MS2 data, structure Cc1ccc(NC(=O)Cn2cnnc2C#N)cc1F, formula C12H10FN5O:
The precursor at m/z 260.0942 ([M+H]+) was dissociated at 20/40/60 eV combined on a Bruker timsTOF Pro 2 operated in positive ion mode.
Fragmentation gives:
mz I(rel)
91.0545 104
109.0452 317
111.0602 133
123.0558 80
138.0718 999
166.0669 380
260.0948 208
